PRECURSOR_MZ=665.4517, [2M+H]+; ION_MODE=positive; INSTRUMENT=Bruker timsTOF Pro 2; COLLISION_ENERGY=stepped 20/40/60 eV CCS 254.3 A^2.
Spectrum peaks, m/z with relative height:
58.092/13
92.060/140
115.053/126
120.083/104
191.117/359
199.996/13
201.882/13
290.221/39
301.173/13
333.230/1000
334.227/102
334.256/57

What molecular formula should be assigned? C18H28N4O2. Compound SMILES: CC(NC(N)=O)C(=O)NCc1ccc(CN2CCCCCC2)cc1.
